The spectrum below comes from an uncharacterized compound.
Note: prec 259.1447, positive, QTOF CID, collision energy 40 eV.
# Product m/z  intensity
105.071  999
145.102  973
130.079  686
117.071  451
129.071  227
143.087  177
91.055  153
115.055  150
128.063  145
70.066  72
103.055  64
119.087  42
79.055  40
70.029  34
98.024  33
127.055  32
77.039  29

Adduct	[M+H-NH3]+
Formula	C15H21N3O2
Smiles	Cc1cccc(C2CCCN2C(=O)CCNC(N)=O)c1
